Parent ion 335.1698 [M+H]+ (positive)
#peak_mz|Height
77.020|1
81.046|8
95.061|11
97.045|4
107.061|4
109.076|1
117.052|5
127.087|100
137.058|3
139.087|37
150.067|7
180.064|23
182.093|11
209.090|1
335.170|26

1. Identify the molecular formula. C14H21F3N4O2
2. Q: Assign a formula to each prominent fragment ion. 182.093 C8H12N3O2+, 180.064 C7H9F3NO+, 127.087 C6H11N2O+
3. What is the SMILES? COCCn1cc(CNC(=O)N2CCCC(C(F)(F)F)C2)cn1
4. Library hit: N-{[1-(2-methoxyethyl)-1H-pyrazol-4-yl]methyl}-3-(trifluoromethyl)piperidine-1-carboxamide
5. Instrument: Bruker timsTOF Pro 2
6. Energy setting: stepped 20/40/60 eV
7. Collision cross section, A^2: 174.0
